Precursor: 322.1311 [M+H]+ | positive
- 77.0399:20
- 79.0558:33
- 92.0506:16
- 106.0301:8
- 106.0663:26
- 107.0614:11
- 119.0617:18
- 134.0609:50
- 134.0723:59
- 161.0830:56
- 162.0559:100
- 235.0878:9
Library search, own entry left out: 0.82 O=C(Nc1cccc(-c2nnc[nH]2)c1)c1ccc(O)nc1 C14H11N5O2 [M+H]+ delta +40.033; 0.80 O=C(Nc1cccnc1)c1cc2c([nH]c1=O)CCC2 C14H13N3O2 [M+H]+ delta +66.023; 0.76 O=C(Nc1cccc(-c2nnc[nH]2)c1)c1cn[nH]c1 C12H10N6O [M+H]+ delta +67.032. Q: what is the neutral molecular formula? C17H15N5O2. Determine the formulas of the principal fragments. 162.0559 C9H8NO2+, 161.0830 C8H9N4+, 134.0609 C8H8NO+. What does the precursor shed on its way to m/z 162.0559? C8H8N4. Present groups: amide; benzene ring; pyridine. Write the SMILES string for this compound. O=C(Nc1ccc(-c2nnc[nH]2)cc1)c1cc2c([nH]c1=O)CCC2. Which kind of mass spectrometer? Bruker timsTOF Pro 2. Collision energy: 60 eV. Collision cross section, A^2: 184.8.
